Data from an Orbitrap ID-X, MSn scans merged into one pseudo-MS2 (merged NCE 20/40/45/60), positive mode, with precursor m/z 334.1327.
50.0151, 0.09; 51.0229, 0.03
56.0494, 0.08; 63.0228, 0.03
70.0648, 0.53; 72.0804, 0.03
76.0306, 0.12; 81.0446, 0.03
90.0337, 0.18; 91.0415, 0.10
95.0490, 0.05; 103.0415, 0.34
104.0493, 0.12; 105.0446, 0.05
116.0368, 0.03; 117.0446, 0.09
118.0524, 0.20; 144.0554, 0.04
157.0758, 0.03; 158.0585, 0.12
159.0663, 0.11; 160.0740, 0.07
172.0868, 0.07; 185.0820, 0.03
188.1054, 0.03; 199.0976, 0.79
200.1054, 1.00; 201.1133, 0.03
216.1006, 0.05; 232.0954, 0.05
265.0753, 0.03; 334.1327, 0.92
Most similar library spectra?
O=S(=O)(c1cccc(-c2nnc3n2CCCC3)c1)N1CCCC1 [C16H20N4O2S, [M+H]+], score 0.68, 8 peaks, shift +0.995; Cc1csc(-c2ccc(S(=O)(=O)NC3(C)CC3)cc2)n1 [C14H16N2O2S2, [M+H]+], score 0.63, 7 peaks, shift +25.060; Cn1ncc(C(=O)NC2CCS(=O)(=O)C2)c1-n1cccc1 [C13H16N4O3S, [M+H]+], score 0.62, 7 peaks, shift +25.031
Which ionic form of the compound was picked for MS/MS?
[M+H]+
Exact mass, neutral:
333.1259
Elemental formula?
C15H19N5O2S
Precursor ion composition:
C15H20N5O2S+
What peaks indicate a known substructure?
70.0648 = pyrrolinium (proline/pyrrolidine immonium)
Give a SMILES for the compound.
c1ccc(-c2nc(NCC=C)n[nH]2)cc1S(=O)(=O)N1CCCC1
